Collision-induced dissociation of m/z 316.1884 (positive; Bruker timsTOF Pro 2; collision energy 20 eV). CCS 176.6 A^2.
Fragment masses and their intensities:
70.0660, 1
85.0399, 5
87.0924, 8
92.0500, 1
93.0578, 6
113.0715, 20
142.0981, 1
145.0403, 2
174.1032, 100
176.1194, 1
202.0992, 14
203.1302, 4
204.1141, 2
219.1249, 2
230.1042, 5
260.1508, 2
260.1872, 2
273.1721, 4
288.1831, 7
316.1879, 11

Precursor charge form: [M+H]+. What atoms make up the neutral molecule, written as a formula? C15H21N7O. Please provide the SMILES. CCC(Nc1nnnn1-c1ccccc1)C(=O)N1CCC(N)C1.
